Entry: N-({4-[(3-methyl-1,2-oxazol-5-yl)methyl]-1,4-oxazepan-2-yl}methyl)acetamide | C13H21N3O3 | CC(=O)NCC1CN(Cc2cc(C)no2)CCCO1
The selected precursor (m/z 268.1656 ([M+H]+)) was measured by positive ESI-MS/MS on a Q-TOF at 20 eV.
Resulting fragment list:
126.0914 7
153.1025 7
165.1021 6
171.1128 5
185.1288 49
209.1289 73
226.1546 7
268.1660 100
CCS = 158.1
